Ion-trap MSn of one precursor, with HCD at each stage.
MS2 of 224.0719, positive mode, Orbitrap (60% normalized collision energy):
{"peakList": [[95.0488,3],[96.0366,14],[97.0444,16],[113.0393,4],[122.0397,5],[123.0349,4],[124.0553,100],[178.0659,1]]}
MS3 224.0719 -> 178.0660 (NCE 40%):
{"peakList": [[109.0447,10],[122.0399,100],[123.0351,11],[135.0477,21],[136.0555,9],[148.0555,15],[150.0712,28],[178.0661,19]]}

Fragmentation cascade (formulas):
C11H11FNO3+ -(CH2O2)-> C10H9FNO+
1. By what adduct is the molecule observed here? [M+H]+
2. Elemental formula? C11H10FNO3
3. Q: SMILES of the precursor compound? O=C(O)C1CC(=O)N(c2ccc(F)cc2)C1
